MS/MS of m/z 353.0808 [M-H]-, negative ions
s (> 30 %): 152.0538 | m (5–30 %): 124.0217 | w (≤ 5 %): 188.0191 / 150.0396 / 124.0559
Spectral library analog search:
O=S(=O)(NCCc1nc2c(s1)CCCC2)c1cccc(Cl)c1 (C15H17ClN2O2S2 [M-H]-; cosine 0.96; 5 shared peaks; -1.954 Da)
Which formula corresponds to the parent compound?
C16H19FN2O2S2
What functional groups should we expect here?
sulfonamide; benzene ring; thiazole; aryl fluoride
What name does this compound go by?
2-fluoro-5-methyl-N-[2-(4,5,6,7-tetrahydro-1,3-benzothiazol-2-yl)ethyl]benzene-1-sulfonamide
Output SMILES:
Cc1ccc(F)c(S(=O)(=O)NCCc2nc3c(s2)CCCC3)c1
Instrument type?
Bruker timsTOF Pro 2
Energy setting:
40 eV
CCS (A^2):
185.7
